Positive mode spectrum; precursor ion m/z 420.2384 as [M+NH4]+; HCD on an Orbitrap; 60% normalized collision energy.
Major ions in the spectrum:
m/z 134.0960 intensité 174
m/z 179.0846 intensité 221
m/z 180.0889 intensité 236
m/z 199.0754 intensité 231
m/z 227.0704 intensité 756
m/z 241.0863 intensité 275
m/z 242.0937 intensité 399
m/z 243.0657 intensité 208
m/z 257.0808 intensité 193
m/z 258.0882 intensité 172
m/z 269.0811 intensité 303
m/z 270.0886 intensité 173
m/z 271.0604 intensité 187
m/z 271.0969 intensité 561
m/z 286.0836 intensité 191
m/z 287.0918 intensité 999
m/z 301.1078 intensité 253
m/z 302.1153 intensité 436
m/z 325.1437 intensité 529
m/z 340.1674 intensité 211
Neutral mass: 402.2042. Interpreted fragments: 340.1674 C21H24O4+, 325.1437 C20H21O4+, 301.1078 C17H17O5+, 287.0918 C16H15O5+, 271.0969 C16H15O4+, 269.0811 C16H13O4+, 242.0937 C15H14O3+, 241.0863 C15H13O3+. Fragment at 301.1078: C17H17O5+. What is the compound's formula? C23H30O6. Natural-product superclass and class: Shikimates and Phenylpropanoids > Lignans. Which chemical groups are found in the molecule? phenol, methoxy, benzene ring. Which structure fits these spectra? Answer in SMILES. COc1cc2c(c(O)c1OC)-c1c(cc(OC)c(OC)c1OC)CC(C)C(C)C2. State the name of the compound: Schisanhenol.
